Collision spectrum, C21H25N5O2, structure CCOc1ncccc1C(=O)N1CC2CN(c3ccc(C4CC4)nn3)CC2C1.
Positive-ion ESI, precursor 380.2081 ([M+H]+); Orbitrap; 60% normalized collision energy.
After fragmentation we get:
- LOW: 168.066
- MID: 122.060 / 121.076 / 112.039
- HIGH: 231.161 / 150.055 / 140.034 / 122.024
